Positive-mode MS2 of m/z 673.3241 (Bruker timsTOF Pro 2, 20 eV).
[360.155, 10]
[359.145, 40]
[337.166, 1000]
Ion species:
[2M+H]+
Formula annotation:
C19H20N4O2
